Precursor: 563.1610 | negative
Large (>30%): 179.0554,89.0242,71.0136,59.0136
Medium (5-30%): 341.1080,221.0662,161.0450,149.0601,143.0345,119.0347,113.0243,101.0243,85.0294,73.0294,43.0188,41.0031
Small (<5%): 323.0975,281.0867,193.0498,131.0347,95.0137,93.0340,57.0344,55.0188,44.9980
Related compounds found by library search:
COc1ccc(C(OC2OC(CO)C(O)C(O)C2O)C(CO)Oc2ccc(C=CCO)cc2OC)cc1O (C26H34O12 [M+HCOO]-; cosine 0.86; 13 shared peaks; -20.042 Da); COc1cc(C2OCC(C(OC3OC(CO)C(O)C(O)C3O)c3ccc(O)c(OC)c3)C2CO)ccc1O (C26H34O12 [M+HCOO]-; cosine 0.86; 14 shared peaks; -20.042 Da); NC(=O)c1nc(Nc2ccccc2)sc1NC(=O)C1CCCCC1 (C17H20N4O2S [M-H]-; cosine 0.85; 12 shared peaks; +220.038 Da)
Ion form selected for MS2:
[M+HCOO]-
Q: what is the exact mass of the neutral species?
518.1636
Formula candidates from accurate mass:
C20H26N10O3S2 (-0.5 ppm), C26H34Cl2F2O2S (+0.6 ppm), C14H33F2N4O10PS (+0.9 ppm), C22H30O14 (-1.5 ppm), C29H33Cl2FOS (+2.9 ppm); 247 CHNOPSFCl formulas within 5 ppm
Proposed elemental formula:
C22H30O14
Which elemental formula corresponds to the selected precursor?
C23H31O16-
Molecule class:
Organic oxygen compounds > Organooxygen compounds
How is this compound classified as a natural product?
Terpenoids; Monoterpenoids
Connectivity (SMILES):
C=CC1C2=CCOC(=O)C2=COC1OC1OC(COC2OC(CO)C(O)C(O)C2O)C(O)C(O)C1O
Name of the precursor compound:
6'-O-beta-D-Glucosylgentiopicroside
In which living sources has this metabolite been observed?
Gentiana straminea, Gentiana macrophylla, Gentiana asclepiadea
Which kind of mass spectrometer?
Orbitrap ID-X, MSn scans merged into one pseudo-MS2
Energy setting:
stepped or merged NCE 15/20/40/60
